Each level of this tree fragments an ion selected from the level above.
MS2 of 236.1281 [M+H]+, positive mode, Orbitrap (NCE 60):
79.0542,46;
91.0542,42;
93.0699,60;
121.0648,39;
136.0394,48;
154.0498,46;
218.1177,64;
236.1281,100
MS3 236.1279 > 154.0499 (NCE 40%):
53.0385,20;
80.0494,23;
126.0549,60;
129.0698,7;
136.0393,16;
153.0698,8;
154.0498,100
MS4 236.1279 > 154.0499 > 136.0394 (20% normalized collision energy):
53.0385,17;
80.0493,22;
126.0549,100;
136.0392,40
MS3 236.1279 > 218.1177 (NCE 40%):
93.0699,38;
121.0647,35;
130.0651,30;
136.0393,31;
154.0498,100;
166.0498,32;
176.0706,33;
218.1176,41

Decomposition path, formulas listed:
C13H18NO3+ -(C6H10)-> C7H8NO3+ -(H2O)-> C7H6NO2+
C13H18NO3+ -(H2O)-> C13H16NO2+
1. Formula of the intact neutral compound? C13H17NO3
2. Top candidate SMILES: C1(C(C)C)CCc2[nH]c(=O)c(C(=O)O)cc2C1
